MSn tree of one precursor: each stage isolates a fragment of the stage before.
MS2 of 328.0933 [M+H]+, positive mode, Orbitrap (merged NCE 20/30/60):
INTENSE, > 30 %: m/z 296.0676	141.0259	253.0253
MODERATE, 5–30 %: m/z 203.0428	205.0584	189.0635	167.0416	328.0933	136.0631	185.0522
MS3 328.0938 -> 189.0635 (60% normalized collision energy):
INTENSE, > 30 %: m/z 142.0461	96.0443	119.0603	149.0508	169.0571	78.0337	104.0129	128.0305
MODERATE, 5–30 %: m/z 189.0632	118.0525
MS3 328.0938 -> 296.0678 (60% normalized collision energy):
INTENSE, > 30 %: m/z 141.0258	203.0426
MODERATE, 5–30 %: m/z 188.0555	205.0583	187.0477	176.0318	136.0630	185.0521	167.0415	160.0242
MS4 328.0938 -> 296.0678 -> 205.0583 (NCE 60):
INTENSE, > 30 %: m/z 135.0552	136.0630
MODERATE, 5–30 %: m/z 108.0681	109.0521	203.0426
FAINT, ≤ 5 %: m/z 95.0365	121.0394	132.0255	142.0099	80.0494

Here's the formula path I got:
C11H17F3N3O3S+ -(C3H9NO3S)-> C8H8F3N2+
C11H17F3N3O3S+ -(CH4O)-> C10H13F3N3O2S+ -(C2H5NOS)-> C8H8F3N2O+
Which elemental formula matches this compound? C11H16F3N3O3S
Translate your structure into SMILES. COCCNc1nc(C(F)(F)F)ccc1S(=O)(=O)NCC
